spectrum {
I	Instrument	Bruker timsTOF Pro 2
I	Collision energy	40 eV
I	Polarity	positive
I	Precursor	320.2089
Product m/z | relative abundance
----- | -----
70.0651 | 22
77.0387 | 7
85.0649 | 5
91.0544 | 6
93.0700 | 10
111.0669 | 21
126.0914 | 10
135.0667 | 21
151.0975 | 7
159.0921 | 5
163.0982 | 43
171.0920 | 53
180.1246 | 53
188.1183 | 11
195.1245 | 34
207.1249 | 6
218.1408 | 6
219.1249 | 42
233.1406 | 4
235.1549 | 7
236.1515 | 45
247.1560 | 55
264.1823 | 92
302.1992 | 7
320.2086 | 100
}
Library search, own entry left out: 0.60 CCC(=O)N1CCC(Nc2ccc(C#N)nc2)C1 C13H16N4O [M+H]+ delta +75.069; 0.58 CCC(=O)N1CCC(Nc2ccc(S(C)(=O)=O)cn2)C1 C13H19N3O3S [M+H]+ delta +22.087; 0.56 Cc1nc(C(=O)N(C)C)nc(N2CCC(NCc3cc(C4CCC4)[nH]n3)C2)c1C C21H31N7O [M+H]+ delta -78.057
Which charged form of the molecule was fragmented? [M+H]+
What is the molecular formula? C16H25N5O2
Deduced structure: CCC(=O)N1CCC(Nc2nccc(NC3CCCOC3)n2)C1
